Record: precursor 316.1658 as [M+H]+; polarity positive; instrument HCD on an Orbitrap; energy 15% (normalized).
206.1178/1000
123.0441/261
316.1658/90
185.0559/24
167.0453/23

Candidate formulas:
C17H21N3O3 (+0.7 ppm), C14H25ClF3NO (+2.7 ppm), C14H22FN3O4 (-2.9 ppm), C14H28ClF2NS (-4.4 ppm); 17 CHNOPSFCl formulas within 5 ppm
What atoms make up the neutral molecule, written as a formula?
C17H21N3O3
Annotated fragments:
206.1178 C12H16NO2+, 123.0441 C7H7O2+
What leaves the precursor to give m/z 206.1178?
C5H6N2O
Predicted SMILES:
Cc1ccc(OC2CCCN(C(=O)c3cc(C)oc3C)C2)nn1
